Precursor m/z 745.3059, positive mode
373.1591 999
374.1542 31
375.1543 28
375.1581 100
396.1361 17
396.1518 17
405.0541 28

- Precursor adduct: [2M+H]+
- From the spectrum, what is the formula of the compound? C20H24N2O3S
- MS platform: Bruker timsTOF Pro 2
- Collision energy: 20 eV
